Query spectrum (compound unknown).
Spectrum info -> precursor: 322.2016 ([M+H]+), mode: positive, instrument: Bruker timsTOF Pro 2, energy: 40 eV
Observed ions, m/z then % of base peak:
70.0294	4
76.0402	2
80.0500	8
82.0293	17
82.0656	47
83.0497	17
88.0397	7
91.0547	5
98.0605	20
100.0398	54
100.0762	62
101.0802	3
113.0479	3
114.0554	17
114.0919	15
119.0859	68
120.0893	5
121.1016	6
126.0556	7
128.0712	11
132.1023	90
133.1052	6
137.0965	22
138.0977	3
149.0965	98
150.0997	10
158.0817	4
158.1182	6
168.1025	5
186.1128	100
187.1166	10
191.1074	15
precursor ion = C18H28NO4+
fragments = 186.1128 C9H16NO3+; 149.0965 C10H13O+; 137.0965 C9H13O+; 132.1023 C6H14NO2+; 119.0859 C9H11+; 100.0762 C5H10NO+; 100.0398 C4H6NO2+; 82.0656 C5H8N+
formula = C18H27NO4
smiles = COC1CC(CO)N(C(=O)CCOc2cc(C)cc(C)c2C)C1
